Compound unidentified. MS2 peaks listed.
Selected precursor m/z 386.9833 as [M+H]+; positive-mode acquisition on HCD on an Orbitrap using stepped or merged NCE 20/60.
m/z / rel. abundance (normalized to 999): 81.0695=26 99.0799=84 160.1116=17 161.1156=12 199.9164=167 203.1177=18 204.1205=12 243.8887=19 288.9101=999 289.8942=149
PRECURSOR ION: C14H16BrN2O2S2+
FORMULA: C14H15BrN2O2S2
GROUPS: amide, thiophene, thiazole, aryl bromide
SMILES: CC1(NC(=O)c2csc(-c3ccc(Br)s3)n2)CCOCC1
NAME: 2-(5-bromothiophen-2-yl)-N-(4-methyloxan-4-yl)-1,3-thiazole-4-carboxamide
